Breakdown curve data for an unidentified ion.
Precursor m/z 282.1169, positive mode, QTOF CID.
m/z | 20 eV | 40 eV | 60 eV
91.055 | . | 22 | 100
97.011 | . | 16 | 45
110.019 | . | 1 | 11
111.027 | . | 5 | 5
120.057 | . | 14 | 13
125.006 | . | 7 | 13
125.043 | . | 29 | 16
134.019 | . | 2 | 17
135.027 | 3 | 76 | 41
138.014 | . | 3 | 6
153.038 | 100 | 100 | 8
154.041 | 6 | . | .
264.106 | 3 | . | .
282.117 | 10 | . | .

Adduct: [M+H]+
Fragments: 153.038 C8H9OS+; 135.027 C8H7S+; 134.019 C8H6S+; 125.043 C7H9S+; 110.019 C6H6S+
Formula: C14H19NO3S
Name: 1-[3-(propan-2-yl)thiophene-2-carbonyl]piperidine-3-carboxylic acid
Smiles: CC(C)c1ccsc1C(=O)N1CCCC(C(=O)O)C1
